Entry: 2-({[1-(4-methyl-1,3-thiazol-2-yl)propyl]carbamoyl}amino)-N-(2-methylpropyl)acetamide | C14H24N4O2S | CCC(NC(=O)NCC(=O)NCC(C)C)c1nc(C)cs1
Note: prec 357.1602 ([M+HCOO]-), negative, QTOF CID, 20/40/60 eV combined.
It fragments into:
129.104 100
155.083 8
311.155 63
Collision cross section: 189.3
